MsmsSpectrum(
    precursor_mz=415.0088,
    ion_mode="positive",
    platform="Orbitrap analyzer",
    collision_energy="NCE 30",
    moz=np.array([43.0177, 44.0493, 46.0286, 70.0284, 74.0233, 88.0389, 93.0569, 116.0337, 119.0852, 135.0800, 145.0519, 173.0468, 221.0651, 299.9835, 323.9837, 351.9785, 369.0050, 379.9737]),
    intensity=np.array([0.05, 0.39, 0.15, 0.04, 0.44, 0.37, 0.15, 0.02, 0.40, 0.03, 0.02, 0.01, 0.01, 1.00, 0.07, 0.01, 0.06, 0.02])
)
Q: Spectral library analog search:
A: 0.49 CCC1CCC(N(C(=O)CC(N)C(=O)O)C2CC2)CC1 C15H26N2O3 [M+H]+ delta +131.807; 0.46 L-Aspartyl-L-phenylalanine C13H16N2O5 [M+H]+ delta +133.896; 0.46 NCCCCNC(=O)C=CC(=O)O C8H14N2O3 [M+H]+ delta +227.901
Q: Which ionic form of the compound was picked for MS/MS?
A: [M+H]+
Q: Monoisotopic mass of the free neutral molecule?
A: 414.0027
Q: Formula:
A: C16H13BrF2N2O4
Q: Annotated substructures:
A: carboxylic acid; amide; primary amine; benzene ring; aryl fluoride; aryl bromide
Q: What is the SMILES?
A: c1(NC(=O)CC(N)C(=O)O)ccc(Oc2cc(F)c(F)cc2Br)cc1
